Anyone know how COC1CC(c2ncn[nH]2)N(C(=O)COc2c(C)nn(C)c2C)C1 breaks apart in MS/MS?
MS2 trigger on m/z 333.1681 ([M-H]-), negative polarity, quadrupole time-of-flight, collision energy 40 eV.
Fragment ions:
81.033 | 165; 91.030 | 42; 93.021 | 48; 105.046 | 46; 106.041 | 80; 107.049 | 90; 108.020 | 118; 108.057 | 176; 110.049 | 820; 125.073 | 443; 133.052 | 918; 134.060 | 460; 135.068 | 353; 147.068 | 233; 149.048 | 154; 165.079 | 791; 167.094 | 999; 175.063 | 134; 177.079 | 51; 207.089 | 137.
Ion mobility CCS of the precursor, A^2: 180.0
